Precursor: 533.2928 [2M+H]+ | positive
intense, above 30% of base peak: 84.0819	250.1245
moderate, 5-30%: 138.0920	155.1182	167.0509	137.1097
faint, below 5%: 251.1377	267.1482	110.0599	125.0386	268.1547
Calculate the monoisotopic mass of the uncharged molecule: 266.1431
Neutral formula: C14H19FN2O2
Which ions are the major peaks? 155.1182 C8H15N2O+; 110.0599 C6H8NO+; 84.0819 C5H10N+
Identify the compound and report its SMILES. c1ccc(F)c(OCCC(=O)N2CCCC(N)C2)c1
MS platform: Bruker timsTOF Pro 2
Collision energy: 60 eV
Collision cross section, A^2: 213.3
